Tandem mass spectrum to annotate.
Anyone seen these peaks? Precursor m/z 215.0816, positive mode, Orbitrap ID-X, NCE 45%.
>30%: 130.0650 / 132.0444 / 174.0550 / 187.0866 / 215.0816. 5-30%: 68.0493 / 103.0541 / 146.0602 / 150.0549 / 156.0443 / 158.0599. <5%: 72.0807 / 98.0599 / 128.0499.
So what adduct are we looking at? [M+H-H2O]+. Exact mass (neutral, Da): 232.0848. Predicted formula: C12H12N2O3. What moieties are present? carboxylic acid, benzene ring, pyrimidine. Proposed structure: Cn1c(CCC(=O)O)nc2ccccc2c1=O.
